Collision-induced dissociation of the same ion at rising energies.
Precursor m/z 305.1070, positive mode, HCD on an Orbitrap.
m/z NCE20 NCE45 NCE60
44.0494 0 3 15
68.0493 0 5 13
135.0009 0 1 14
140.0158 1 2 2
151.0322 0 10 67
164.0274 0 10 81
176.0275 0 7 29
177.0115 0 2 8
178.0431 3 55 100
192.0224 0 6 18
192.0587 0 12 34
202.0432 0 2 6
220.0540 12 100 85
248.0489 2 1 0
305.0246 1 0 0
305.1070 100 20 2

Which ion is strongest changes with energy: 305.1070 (C14H17N4O2S+) at the low end, 178.0431 (C8H8N3S+) at the high end.
ADDUCT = [M+H]+
FRAGMENTS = 220.0540 C10H10N3OS+; 192.0587 C9H10N3S+; 192.0224 C8H6N3OS+; 178.0431 C8H8N3S+; 176.0275 C8H6N3S+; 164.0274 C7H6N3S+; 135.0009 C6H3N2S+; 68.0493 C4H6N+
FORMULA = C14H16N4O2S
SMILES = O=C(NC1CC1)C1CN(c2ncnc3sccc23)CCO1
